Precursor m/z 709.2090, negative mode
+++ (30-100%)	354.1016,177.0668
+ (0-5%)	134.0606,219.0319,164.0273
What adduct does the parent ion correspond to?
[2M-H]-
Based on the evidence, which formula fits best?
C19H18ClN3O2
Top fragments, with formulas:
354.1016 C19H17ClN3O2-, 177.0668 C9H9N2O2-, 134.0606 C8H8NO-
Substructures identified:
amide, benzene ring, pyridine, indole, aryl chloride
Structure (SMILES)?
O=C(NCCc1c[nH]c2c(Cl)cccc12)c1cc(C2CC2)[nH]c(=O)c1
MS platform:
Bruker timsTOF Pro 2
Energy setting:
60 eV
CCS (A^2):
269.8
